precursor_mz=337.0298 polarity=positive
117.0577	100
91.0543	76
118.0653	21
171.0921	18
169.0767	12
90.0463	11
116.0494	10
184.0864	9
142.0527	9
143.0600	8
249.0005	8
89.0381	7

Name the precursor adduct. [M+H]+. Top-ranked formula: C13H13BrN4O2. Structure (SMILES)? CC(Nc1cccc(Oc2ncc(Br)cn2)c1)C(N)=O. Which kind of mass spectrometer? Bruker timsTOF Pro 2. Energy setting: 60 eV. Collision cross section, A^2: 167.8.
